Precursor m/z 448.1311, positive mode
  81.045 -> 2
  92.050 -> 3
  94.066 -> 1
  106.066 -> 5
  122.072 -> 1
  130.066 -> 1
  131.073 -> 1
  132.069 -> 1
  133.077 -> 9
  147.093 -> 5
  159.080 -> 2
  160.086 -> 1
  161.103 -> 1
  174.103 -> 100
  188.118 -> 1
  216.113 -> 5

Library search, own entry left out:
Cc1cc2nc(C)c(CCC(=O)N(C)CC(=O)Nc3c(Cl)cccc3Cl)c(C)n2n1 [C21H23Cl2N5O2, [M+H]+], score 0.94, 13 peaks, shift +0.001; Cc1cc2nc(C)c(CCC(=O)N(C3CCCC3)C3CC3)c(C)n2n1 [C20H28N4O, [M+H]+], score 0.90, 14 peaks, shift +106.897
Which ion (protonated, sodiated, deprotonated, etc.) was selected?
[M+H]+
How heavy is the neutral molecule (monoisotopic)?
447.1229
Formulas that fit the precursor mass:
C17H24ClFN5O4P (-0.1 ppm), C21H23Cl2N5O2 (+2.1 ppm), C21H22FN3O5S (-5.8 ppm), C25H16F3N3O2 (+9.8 ppm); 265 CHNOPSFCl formulas within 10 ppm
What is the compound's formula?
C21H23Cl2N5O2
Output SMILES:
c1(C)c(CCC(=O)N(C)CC(=O)Nc2ccc(Cl)c(Cl)c2)c(C)nc2cc(C)nn12
Instrument:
Bruker timsTOF Pro 2
Collision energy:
60 eV
Collision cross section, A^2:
191.9
